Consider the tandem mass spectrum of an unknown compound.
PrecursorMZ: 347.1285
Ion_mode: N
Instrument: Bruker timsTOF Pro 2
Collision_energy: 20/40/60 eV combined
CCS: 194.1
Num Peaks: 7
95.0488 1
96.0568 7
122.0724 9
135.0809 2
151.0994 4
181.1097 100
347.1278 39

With [M-H]- as the ion type, we get M = 347.1285 + 1.0073 = 348.1358.
Taking C17H21ClN4O2 from the 82 candidates at 10 ppm (+1.4 ppm error, RDBE 9).
Explained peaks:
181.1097 C8H13N4O-, loss of C9H7ClO
151.0994 C7H11N4-, loss of C10H9ClO2
122.0724 C6H8N3-, loss of C11H12ClNO2
96.0568 C4H6N3-, loss of C13H14ClNO2
Taken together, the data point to Cc1ccc(CC(=O)NCC2CCOC2c2nnc(C)[nH]2)c(Cl)c1 (C17H21ClN4O2).
